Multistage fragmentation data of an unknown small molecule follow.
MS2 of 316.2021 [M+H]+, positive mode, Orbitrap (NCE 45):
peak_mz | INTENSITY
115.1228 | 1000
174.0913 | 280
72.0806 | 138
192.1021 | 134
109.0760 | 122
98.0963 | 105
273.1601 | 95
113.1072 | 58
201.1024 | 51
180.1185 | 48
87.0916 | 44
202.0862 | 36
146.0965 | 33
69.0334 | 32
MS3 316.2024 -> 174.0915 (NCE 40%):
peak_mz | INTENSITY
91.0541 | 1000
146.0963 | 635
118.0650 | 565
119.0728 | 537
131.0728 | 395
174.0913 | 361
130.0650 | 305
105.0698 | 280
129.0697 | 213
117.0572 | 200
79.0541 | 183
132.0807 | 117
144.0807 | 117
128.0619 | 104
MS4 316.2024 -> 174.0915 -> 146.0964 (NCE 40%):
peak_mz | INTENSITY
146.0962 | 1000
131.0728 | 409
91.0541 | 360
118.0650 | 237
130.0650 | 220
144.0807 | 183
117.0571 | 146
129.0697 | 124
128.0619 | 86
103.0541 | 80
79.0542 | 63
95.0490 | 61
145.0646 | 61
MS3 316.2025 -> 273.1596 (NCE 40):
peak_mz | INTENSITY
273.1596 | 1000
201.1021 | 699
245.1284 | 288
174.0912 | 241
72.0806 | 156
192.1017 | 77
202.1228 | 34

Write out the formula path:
C18H26N3O2+ -(C7H14N2O)-> C11H12NO+ -(CO)-> C10H12N+
C18H26N3O2+ -(C2H5N)-> C16H21N2O2+
What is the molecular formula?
C18H25N3O2
Suggested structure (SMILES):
CCN1CCN(C(=O)Cc2cccc(N3CCCC3=O)c2)CC1
